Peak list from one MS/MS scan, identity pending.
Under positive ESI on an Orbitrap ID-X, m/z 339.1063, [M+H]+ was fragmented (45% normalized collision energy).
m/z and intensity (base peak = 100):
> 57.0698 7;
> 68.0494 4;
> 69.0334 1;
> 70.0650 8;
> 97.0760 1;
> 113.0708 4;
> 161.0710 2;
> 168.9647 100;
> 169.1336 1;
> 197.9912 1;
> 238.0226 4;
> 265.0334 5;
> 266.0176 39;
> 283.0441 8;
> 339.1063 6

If [M+H]+ is correct, the neutral compound is 339.1063 - 1.0073 = 338.0990 Da.
Elemental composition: C16H23BrN2O, -1.0 ppm, RDBE 6.
Breaking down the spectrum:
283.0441 C12H16BrN2O+, loss of butene (C4H8)
266.0176 C12H13BrNO+, loss of C4H11N
265.0334 C12H14BrN2+, loss of C4H10O
238.0226 C11H13BrN+, loss of C5H11NO
168.9647 C7H6Br+, loss of C9H18N2O
113.0708 C5H9N2O+, loss of C11H15Br
70.0650 C4H8N+, loss of C12H16BrNO; pyrrolinium (proline/pyrrolidine immonium)
68.0494 C4H6N+, loss of C12H18BrNO
57.0698 C4H9+, loss of C12H15BrN2O; butyl cation
Give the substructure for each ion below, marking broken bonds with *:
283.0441 *NC(=O)C1CCN(Cc2ccccc2Br)C1
266.0176 *C(=O)C1CCN(Cc2ccccc2Br)C1
238.0226 *C1CCN(Cc2ccccc2Br)C1
168.9647 *Cc1ccccc1Br
Note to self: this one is CC(C)(C)NC(=O)C1CCN(Cc2ccccc2Br)C1, C16H23BrN2O.
Record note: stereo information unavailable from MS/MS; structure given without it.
